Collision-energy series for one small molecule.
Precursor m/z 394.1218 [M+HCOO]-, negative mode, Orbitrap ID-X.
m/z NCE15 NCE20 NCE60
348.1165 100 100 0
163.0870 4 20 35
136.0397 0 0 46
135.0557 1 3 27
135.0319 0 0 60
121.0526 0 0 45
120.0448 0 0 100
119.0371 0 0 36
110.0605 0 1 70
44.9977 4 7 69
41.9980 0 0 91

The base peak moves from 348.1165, C17H16F2N3O3-, at the lowest energy to 120.0448, C7H6NO-, at the highest.
{"fragments": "348.1165 C17H16F2N3O3-; 163.0870 C9H11N2O-; 136.0397 C7H6NO2-; 135.0557 C7H7N2O-; 135.0319 C7H5NO2-; 121.0526 C7H7NO-; 120.0448 C7H6NO-; 119.0371 C7H5NO-", "formula": "C17H17F2N3O3", "smiles": "c1(=O)cc2c(nn1C(C)C(=O)Nc1cccc(OC(F)F)c1)CCC2"}
